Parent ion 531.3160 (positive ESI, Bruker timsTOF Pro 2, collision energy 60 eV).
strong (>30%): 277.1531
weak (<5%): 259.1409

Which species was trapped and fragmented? [2M+Na]+
Elemental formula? C13H22N2O3
Assign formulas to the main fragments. 277.1531 C13H22N2NaO3+
